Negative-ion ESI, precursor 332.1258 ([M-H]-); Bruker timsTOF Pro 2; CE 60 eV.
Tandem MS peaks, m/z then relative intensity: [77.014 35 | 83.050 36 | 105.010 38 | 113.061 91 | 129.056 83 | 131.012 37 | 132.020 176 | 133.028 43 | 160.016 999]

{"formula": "C16H19N3O5", "smiles": "n1oc2ncc(NC(=O)C3(C(=O)OCC)CCOCC3)cc2c1C"}
